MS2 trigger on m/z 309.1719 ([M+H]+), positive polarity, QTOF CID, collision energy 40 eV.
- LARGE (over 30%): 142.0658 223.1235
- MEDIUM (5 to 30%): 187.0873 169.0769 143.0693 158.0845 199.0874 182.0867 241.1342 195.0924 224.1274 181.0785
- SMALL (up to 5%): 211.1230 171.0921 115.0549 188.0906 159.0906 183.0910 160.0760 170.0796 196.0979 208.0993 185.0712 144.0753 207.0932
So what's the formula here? C18H20N4O. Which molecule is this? {2-[4-(1H-pyrazol-1-yl)piperidin-1-yl]quinolin-3-yl}methanol. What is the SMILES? OCc1cc2ccccc2nc1N1CCC(n2cccn2)CC1.
